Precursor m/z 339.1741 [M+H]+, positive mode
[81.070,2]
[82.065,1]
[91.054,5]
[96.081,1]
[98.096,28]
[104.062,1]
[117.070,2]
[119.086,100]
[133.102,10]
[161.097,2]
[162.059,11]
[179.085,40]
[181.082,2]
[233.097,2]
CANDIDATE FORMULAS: C17H23F5O (-0.2 ppm), C17H26N2O3S (+1.2 ppm), C15H28F2N2S2 (+1.9 ppm), C12H21F3N6O2 (-2.9 ppm), C18H19FN6 (+3.8 ppm); 42 CHNOPSFCl formulas within 10 ppm
FORMULA: C17H26N2O3S
FRAGMENTS: 162.059 C6H12NO2S+; 119.086 C9H11+; 98.096 C6H12N+
GROUPS: amide, sulfonamide, benzene ring, piperidine
SMILES: C1(CS(N)(=O)=O)CCN(C(=O)CCc2ccc(C)cc2C)CC1
INSTRUMENT: Bruker timsTOF Pro 2
COLLISION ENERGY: 40 eV
CCS: 181.6
